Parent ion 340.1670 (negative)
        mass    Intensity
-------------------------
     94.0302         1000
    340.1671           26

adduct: [M-H]-
neutral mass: 341.1739
formula: C19H23N3O3
fragments: 94.0302 C5H4NO-
smiles: O=C(NC1CN(Cc2ccccc2)CCC1CO)c1cccc(=O)[nH]1
instrument: Bruker timsTOF Pro 2
collision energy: 40 eV
ccs: 182.1
